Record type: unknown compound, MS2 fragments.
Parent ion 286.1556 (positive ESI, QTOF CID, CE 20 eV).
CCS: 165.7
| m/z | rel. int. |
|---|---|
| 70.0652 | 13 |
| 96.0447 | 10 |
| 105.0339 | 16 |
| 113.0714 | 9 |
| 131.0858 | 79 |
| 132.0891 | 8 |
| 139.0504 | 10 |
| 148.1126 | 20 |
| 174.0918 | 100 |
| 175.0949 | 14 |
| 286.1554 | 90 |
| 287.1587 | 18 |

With [M+H]+ as the ion type, we get M = 286.1556 - 1.0073 = 285.1483.
The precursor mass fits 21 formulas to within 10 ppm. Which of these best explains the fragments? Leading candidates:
C7H21FN7O2P +1.7 ppm, 82%
C16H19N3O2 +2.1 ppm, 89%
C9H16FN9O +7.5 ppm, 83%
Formula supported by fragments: C16H19N3O2, +2.1 ppm, RDBE 9.
Product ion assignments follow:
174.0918 C11H12NO+, loss of C5H8N2O
148.1126 C10H14N+, loss of C6H6N2O2
139.0504 C6H7N2O2+, loss of C10H13N
131.0858 C10H11+, loss of C6H9N3O2
113.0714 C5H9N2O+, loss of C11H11NO
96.0447 C5H6NO+, loss of C11H14N2O
70.0652 C4H8N+, loss of C12H12N2O2; pyrrolinium (proline/pyrrolidine immonium)
Here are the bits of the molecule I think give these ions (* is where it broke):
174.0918 *C(=O)N1CCCC1c1ccccc1
148.1126 *N1CCCC1c1ccccc1
139.0504 *C(=O)NCc1cc(C)no1
131.0858 *CCCC(*)c1ccccc1
Pretty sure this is N-[(3-methyl-1,2-oxazol-5-yl)methyl]-2-phenylpyrrolidine-1-carboxamide, C16H19N3O2, SMILES Cc1cc(CNC(=O)N2CCCC2c2ccccc2)on1.
